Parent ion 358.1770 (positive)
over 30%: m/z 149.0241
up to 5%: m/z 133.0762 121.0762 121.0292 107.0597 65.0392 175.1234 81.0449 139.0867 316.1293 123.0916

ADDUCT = [M+H]+
NEUTRAL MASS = 357.1689
CANDIDATE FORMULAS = C19H23N3O4 (+2.4 ppm), C14H29F2N3OS2 (-6.4 ppm), C19H26ClF2NO (+7.3 ppm); 53 CHNOPSFCl formulas within 10 ppm
FORMULA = C19H23N3O4
FRAGMENTS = 149.0241 C8H5O3+; 133.0762 C8H9N2+
SMILES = O1COc2c1cccc2C(=O)N1CC(CO)C(c2cnn(C(C)C)c2)C1
INSTRUMENT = Bruker timsTOF Pro 2
COLLISION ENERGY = 40 eV
CCS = 189.6
